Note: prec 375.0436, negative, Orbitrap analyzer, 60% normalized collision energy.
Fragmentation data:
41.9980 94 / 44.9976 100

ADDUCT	[M+Cl]-
FORMULA	C15H12N6O2S
GROUPS	amide, benzene ring, thiophene
NAME	N-{[3-(1-methyl-1H-1,2,3-benzotriazol-6-yl)-1,2,4-oxadiazol-5-yl]methyl}thiophene-2-carboxamide
SMILES	c1(-c2ccc3nnn(C)c3c2)noc(CNC(=O)c2cccs2)n1
